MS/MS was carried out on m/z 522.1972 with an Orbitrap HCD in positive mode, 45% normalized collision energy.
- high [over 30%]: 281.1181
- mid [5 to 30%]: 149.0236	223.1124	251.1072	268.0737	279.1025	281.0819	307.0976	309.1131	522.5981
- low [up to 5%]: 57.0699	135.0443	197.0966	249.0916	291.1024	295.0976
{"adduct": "[M+NH4]+", "neutral_mass": "504.1632", "formula": "C25H28O11", "diagnostic_ions": "57.0699 = butyl cation", "class": "Phenylpropanoids and polyketides > 2-arylbenzofuran flavonoids", "np_class": "Shikimates and Phenylpropanoids / Lignans", "smiles": "COc1cc(C(O)CCOC2OC(CO)C(O)C(O)C2O)cc2cc(-c3ccc4c(c3)OCO4)oc12", "reported_from": "Styrax obassis"}
